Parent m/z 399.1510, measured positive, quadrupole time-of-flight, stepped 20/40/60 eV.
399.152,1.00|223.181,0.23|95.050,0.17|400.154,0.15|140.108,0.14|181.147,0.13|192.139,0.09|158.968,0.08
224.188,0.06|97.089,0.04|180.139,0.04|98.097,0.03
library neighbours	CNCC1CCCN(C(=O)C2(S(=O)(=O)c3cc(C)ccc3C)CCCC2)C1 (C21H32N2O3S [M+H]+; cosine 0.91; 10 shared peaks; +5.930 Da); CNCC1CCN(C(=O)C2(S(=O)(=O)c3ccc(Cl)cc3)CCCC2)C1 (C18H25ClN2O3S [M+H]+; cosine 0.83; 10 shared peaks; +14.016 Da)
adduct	[M+H]+
neutral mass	398.1431
formula	C19H27ClN2O3S
precursor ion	C19H28ClN2O3S+
smiles	CNCC1CCCN(C(=O)C2(S(=O)(=O)c3ccc(Cl)cc3)CCCC2)C1
